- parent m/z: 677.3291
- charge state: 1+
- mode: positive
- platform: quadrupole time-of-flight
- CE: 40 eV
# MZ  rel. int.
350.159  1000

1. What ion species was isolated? [2M+Na]+
2. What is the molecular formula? C17H21N5O2
3. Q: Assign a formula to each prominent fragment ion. 350.159 C17H21N5NaO2+
